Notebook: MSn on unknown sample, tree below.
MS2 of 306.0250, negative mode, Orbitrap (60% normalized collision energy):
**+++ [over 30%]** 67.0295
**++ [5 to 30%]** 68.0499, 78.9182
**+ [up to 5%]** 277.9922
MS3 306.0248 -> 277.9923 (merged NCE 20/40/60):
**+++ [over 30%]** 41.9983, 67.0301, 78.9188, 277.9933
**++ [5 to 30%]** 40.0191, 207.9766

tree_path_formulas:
C13H13BrN3O- -(C2H4)-> C11H9BrN3O-
Adduct	[M-H]-
Formula	C13H14BrN3O
Smiles	CCn1nccc1C(=O)Nc1ccc(Br)c(C)c1
